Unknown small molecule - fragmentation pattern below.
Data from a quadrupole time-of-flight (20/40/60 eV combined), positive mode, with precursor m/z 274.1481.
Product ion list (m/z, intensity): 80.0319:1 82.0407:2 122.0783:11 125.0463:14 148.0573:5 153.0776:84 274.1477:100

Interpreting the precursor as [M+H]+ gives M = 274.1481 - 1.0073, i.e. 273.1408 Da.
Candidates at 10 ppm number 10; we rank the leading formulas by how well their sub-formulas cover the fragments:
C11H17F2N5O +2.6 ppm, 99%
C8H18F3N5O2 -1.6 ppm, 10%
C9H22F2N3O2P -3.5 ppm, 10%
C10H22ClF2N3O -4.1 ppm, 10%
C10H21F2NO5 +7.5 ppm, 10%
Assigned: C11H17F2N5O; ppm error +2.6; rings + double bonds 5.
Fragment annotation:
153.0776 C6H9N4O+, loss of C5H9F2N
148.0573 C6H8F2NO+, loss of C5H10N4
125.0463 C4H5N4O+, loss of C7H13F2N
122.0783 C5H10F2N+, loss of C6H8N4O
Interpreted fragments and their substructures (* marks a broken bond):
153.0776 *C(=O)NCc1cnnn1CC
148.0573 *C(=O)N1CCCC1C(F)F
125.0463 *C(=O)NCc1cnnn1*
122.0783 *N1CCCC1C(F)F
Result: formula C11H17F2N5O, SMILES CCn1nncc1CNC(=O)N1CCCC1C(F)F
